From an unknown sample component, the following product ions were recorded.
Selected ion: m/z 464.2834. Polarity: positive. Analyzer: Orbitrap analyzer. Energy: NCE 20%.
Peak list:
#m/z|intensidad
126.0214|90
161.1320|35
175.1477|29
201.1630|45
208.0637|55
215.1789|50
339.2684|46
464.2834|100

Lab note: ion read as [M+H-2H2O]+, so M = 464.2834 + 35.0139 = 499.2973 Da.
Of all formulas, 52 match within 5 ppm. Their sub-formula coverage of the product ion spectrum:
C24H39F2N5O4 +0.5 ppm, 100%
C26H45NO6S +1.0 ppm, 100%
C29H42ClN3O2 +1.4 ppm, 100%
C27H41N5O2S -1.7 ppm, 100%
Both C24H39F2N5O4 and C26H45NO6S rationalize the MS/MS pattern to the same extent, and the correct formula is C26H45NO6S (+1.0 ppm, RDBE 5).
Peak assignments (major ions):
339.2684 C24H35O+, loss of C2H7NO3S
215.1789 C16H23+, loss of C10H19NO4S
208.0637 C7H14NO4S+, loss of C19H28
201.1630 C15H21+, loss of C11H21NO4S
126.0214 C2H8NO3S+, loss of C24H34O
Natural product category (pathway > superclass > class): Terpenoids / Steroids
In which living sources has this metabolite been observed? Homo sapiens
Answer: C26H45NO6S, CC(CCC(=O)NCCS(=O)(=O)O)C1CCC2C3C(O)CC4CC(O)CCC4(C)C3CCC12C
